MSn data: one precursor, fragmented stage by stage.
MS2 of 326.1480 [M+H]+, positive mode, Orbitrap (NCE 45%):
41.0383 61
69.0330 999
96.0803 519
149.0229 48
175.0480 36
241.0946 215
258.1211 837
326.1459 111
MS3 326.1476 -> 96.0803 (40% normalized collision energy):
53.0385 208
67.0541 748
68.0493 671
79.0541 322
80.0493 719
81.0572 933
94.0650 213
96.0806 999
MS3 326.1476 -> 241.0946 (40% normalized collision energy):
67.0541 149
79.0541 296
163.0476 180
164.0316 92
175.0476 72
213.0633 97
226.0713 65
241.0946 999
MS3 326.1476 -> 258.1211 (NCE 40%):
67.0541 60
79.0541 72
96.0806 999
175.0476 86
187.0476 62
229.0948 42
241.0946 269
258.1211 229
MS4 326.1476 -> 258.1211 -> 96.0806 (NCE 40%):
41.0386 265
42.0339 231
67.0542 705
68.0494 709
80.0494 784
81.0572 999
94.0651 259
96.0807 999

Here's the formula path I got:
C16H19F3N3O+ -(C10H9F3N2O)-> C6H10N+
C16H19F3N3O+ -(C4H7NO)-> C12H12F3N2+
C16H19F3N3O+ -(C4H4O)-> C12H15F3N3+ -(C6H5F3N2)-> C6H10N+
What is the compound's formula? C16H18F3N3O. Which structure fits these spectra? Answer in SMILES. O=C(C1CC1)N1CCC2CN(c3ccc(C(F)(F)F)cn3)CC21.
